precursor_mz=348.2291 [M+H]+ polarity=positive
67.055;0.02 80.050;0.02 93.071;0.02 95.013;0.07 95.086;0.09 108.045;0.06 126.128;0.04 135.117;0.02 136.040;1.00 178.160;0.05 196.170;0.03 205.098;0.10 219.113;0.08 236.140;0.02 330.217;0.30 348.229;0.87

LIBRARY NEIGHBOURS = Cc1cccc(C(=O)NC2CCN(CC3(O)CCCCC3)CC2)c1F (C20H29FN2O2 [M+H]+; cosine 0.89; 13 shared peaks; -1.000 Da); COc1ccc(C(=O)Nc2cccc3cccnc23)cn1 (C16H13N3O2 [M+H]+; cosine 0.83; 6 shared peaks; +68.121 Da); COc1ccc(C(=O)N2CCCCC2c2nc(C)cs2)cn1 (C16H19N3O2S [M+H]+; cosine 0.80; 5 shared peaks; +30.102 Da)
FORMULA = C19H29N3O3
FRAGMENTS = 330.217 C19H28N3O2+; 205.098 C11H13N2O2+; 136.040 C7H6NO2+
NEUTRAL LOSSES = H2O (water) to 330.217
SMILES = Cn1cc(C(=O)NC2CCN(CC3(O)CCCCC3)CC2)ccc1=O
INSTRUMENT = Bruker timsTOF Pro 2
COLLISION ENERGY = stepped 20/40/60 eV
CCS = 189.4
